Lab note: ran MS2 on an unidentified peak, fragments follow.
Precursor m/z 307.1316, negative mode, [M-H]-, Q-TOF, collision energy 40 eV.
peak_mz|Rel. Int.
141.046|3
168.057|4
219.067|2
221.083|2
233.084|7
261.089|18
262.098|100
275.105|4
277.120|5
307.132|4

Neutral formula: C16H16N6O. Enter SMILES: Cc1cc(Nc2ccc3c(ccn3CCO)c2)n2ncnc2n1.
